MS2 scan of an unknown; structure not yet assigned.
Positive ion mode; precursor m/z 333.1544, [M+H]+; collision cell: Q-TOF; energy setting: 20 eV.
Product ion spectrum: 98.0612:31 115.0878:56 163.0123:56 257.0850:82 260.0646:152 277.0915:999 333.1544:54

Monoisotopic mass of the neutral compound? 332.1460
What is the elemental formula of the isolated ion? C14H20F3N4O2+
Assign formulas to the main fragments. 277.0915 C10H12F3N4O2+; 260.0646 C10H9F3N3O2+; 257.0850 C10H11F2N4O2+
Give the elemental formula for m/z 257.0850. C10H11F2N4O2+
Losses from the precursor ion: C4H8 (butene) to 277.0915
What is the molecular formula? C14H19F3N4O2
Equivalents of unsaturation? 6
Which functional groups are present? amide; pyrrolidine; pyrazole; trifluoromethyl
Molecular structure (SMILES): n1(C(C)(C)C)ncc(C(=O)N2CCC(C(N)=O)C2)c1C(F)(F)F
